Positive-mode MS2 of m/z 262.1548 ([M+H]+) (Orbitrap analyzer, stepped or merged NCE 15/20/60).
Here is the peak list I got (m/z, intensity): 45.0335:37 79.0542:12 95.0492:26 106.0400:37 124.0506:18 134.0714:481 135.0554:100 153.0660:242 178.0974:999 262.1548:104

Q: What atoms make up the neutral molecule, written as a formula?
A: C14H19N3O2
Q: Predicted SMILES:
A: O=C(c1n[nH]c2c1CCC2)N1CCOCC1C1CC1
